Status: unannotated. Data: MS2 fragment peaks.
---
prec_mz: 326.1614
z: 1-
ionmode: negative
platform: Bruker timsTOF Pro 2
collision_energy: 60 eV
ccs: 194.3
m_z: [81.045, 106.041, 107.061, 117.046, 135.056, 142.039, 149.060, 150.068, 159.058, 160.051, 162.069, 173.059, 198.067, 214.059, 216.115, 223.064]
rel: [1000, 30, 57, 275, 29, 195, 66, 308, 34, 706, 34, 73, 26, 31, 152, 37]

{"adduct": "[M-H]-", "neutral_mass": "327.1695", "precursor_ion": "C17H20N5O2-", "formula": "C17H21N5O2", "rdbe": "10", "groups": "amide, aniline nitrogen, benzene ring, piperidine, imidazole", "smiles": "Cc1nc(C(=O)Nc2cc(C(N)=O)ccc2N2CCCCC2)c[nH]1"}
